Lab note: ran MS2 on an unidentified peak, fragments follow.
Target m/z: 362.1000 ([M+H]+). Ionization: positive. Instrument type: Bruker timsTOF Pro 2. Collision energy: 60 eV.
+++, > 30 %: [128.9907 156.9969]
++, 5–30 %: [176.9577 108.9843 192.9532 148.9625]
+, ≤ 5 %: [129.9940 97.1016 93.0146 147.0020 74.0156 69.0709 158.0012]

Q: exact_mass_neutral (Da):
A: 361.0915
Q: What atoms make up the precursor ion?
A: C16H22ClFNO3S+
Q: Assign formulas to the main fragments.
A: 176.9577 C6H3ClFOS+, 156.9969 C6H5O3S+, 128.9907 C6H3ClF+
Q: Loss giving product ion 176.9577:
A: C10H19NO2
Q: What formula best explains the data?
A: C16H21ClFNO3S
Q: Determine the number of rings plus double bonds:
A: 6
Q: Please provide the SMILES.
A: O=C(CS(=O)(=O)c1ccc(F)c(Cl)c1)N(C)C1CCCCC1C
